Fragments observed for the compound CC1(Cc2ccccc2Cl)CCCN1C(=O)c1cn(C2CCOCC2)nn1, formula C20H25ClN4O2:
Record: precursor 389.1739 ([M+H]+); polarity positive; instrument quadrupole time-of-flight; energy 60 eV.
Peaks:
large [> 30 %] | 125.016 [C7H6Cl+]
medium [5–30 %] | 89.039 [C7H5+]	103.055 [C8H7+]	115.055 [C9H7+]	116.063 [C9H8+]	129.071 [C10H9+]	130.078 [C10H10+]	139.032 [C8H8Cl+]	151.032 [C9H8Cl+]
small [≤ 5 %] | 85.066 [C5H9O+]	96.020	99.001
